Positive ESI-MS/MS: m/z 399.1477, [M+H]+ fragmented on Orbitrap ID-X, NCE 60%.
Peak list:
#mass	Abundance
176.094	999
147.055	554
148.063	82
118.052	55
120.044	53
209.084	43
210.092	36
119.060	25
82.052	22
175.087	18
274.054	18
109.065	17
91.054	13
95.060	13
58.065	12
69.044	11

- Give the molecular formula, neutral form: C20H22N4O3S
- What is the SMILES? Cc1ccc(S(=O)(=O)Nc2ccccc2C(=O)NCCCn2ccnc2)cc1
